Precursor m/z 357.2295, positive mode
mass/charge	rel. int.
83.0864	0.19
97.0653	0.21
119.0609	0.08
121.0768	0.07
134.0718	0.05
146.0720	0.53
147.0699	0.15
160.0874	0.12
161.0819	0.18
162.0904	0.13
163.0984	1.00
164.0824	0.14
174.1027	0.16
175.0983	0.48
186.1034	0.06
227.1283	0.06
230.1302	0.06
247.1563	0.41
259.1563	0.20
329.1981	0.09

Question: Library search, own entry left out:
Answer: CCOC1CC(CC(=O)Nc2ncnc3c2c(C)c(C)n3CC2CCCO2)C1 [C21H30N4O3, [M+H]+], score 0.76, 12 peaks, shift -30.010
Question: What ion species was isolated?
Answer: [M+H]+
Question: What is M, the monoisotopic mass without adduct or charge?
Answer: 356.2212
Question: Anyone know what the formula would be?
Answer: C20H28N4O2
Question: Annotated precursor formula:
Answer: C20H29N4O2+
Question: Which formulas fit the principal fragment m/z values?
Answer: 259.1563 C14H19N4O+, 247.1563 C13H19N4O+, 175.0983 C9H11N4+, 163.0984 C8H11N4+, 161.0819 C8H9N4+, 146.0720 C8H8N3+, 97.0653 C6H9O+, 83.0864 C6H11+
Question: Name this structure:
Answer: N-{5,6-dimethyl-7-[(oxolan-2-yl)methyl]-7H-pyrrolo[2,3-d]pyrimidin-4-yl}-1-ethylcyclobutane-1-carboxamide
Question: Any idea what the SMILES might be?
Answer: CCC1(C(=O)Nc2ncnc3c2c(C)c(C)n3CC2CCCO2)CCC1
Question: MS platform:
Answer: Bruker timsTOF Pro 2
Question: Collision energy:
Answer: 60 eV
Question: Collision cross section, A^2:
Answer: 190.1
